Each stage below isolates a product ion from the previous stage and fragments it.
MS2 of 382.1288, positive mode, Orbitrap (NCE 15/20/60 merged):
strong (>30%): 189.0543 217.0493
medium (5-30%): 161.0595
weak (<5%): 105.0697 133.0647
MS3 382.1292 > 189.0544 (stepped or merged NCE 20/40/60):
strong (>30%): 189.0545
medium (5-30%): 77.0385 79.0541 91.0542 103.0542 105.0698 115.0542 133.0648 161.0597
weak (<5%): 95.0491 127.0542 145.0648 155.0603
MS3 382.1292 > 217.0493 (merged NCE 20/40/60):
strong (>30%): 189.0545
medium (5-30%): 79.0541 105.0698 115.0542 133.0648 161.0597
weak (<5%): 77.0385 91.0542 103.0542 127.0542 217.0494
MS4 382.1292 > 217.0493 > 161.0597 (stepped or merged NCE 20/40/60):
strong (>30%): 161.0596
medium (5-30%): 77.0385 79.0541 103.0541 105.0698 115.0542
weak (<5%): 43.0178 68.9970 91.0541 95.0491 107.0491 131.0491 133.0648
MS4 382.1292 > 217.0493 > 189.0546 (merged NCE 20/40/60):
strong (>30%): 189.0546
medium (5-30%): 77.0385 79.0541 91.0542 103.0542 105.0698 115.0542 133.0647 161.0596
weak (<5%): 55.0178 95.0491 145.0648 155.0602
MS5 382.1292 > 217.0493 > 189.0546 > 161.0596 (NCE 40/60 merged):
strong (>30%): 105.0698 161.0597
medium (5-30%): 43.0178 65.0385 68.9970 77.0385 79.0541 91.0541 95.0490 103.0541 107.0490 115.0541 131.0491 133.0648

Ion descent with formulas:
C21H20NO6+ -(C10H11NO3)-> C11H9O3+
C21H20NO6+ -(C9H11NO2)-> C12H9O4+ -(C2O2)-> C10H9O2+
C21H20NO6+ -(C9H11NO2)-> C12H9O4+ -(CO)-> C11H9O3+ -(CO)-> C10H9O2+
- What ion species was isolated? [M+H]+
- Write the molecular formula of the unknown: C21H19NO6
- Class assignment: Carboxylic acids and derivatives
- Common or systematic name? EiM07-28439
- Top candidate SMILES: Cc1c(CC(=O)NC(Cc2ccccc2)C(=O)O)c(=O)oc2cc(O)ccc12
